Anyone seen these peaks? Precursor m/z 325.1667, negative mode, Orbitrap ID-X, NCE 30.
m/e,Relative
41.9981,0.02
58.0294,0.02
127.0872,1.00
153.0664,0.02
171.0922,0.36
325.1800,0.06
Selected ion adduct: [M-H]-
Formula: C18H22N4O2
Loss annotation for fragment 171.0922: C7H10N2O2
Any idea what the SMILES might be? C1CC(C(N)=O)CN(C(=O)Nc2cc(CC)nc3ccccc23)C1
Name: N1-(2-ethylquinolin-4-yl)piperidine-1,3-dicarboxamide
